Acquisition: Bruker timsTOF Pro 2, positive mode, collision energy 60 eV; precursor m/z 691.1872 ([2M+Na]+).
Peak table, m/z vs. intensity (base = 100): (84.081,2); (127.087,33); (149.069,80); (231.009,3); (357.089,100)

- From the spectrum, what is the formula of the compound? C16H18N2O4S
- Can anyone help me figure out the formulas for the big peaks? 231.009 C10H8NaO3S+; 149.069 C6H10N2NaO+; 127.087 C6H11N2O+
- Any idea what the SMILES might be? Cc1ccc(-c2ccc(C(=O)OCC3CCCN3C(N)=O)s2)o1
